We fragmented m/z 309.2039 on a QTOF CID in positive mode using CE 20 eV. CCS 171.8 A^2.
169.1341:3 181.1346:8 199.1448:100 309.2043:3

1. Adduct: [M+H]+
2. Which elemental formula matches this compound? C14H24N6O2
3. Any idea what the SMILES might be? CN(C)C(=O)CC1(O)CCCN(Cc2nnnn2C2CC2)C1
